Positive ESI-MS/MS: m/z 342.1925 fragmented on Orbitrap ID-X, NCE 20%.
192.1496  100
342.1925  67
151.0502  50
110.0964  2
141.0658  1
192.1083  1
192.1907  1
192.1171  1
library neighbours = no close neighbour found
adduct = [M+H]+
candidate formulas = C18H23N5O2 (+0.1 ppm), C13H23F4N5O (+4.0 ppm), C16H28N3O3P (-4.7 ppm); 16 CHNOPSFCl formulas within 5 ppm
formula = C18H23N5O2
fragments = 192.1496 C11H18N3+, 151.0502 C7H7N2O2+
smiles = Cc1cnn(C2CC3CCC(C2)N3C(=O)Cn2cnc(C)cc2=O)c1
